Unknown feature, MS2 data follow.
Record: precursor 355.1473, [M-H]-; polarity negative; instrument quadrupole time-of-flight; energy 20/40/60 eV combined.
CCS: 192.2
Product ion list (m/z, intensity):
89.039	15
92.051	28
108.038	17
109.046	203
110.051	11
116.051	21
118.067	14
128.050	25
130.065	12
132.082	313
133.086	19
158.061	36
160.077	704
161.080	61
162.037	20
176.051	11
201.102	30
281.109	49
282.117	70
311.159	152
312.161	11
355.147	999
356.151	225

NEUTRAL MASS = 356.1536
NEUTRAL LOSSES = CO2 (carbon dioxide) to 311.159
FORMULA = C20H21FN2O3
RDBE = 11
SMILES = CCN(Cc1ccc(C(=O)O)cc1F)C1CCN(c2ccccc2)C1=O
